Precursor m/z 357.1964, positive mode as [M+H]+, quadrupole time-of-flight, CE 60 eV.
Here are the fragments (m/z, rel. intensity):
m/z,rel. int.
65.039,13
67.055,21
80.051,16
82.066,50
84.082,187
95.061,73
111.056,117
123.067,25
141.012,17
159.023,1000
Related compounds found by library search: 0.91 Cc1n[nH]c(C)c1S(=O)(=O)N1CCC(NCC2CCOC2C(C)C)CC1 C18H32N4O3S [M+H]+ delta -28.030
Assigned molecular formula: C16H28N4O3S
Propose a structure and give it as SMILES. COC1CCCC1NC1CCN(S(=O)(=O)c2c(C)n[nH]c2C)CC1
